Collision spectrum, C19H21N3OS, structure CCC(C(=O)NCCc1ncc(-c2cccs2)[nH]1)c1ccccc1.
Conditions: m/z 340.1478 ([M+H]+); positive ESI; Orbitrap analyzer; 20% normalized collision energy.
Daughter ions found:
340.1475 | 100 = C19H22N3OS+; 177.0481 | 29 = C9H9N2S+; 194.0747 | 28 = C9H12N3S+; 322.1372 | 8 = C19H20N3S+; 119.0855 | 2 = C9H11+
